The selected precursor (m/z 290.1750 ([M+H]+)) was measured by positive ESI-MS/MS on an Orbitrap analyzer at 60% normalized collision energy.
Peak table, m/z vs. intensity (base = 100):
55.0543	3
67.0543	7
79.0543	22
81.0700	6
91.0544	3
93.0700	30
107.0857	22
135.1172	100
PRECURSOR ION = C17H24NO3+
FORMULA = C17H23NO3
RDBE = 7
SMILES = COCc1ccc(C(=O)NC23CC4CC(CC(C4)C2)C3)o1
